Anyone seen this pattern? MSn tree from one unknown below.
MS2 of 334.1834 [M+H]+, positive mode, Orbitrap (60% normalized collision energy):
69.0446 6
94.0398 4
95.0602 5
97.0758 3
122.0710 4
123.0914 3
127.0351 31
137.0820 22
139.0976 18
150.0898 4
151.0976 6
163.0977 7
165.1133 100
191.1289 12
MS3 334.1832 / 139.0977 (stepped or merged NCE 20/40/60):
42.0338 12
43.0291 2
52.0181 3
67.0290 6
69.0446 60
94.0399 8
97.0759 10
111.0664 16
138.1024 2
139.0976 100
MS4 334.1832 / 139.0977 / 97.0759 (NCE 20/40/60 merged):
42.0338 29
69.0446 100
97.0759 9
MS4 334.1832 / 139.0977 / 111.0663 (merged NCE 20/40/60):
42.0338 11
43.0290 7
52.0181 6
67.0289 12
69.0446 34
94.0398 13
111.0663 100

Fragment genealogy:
C17H22F2N5+, minus C11H11F2N gives C6H11N4+, minus CH2N2 gives C5H9N2+
C17H22F2N5+, minus C11H11F2N gives C6H11N4+, minus C2H4 gives C4H7N4+
Formula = C17H21F2N5
Smiles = CCNc1ccnc(N2CCN(Cc3ccc(F)c(F)c3)CC2)n1
